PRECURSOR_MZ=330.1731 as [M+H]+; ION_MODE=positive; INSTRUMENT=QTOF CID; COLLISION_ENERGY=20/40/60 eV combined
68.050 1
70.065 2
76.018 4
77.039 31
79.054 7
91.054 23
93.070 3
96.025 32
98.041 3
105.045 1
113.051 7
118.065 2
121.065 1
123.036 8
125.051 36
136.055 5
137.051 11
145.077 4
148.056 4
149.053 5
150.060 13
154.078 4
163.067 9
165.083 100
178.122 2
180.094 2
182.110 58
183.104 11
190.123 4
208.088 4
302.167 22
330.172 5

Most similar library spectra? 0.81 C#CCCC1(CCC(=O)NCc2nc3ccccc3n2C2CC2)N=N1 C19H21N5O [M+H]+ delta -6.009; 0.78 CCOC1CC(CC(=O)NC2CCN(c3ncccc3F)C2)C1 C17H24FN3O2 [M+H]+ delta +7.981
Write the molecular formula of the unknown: C17H20FN5O
Fragment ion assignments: 302.167 C17H21FN3O+; 182.110 C9H13FN3+; 165.083 C9H10FN2+; 150.060 C8H7FN2+; 125.051 C6H6FN2+; 96.025 C5H3FN+; 91.054 C7H7+; 77.039 C6H5+
Notes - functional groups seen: amide; pyridine; pyrrolidine; aryl fluoride; alkyne
Connectivity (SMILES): C#CCCC1(CCC(=O)NC2CCN(c3ncccc3F)C2)N=N1
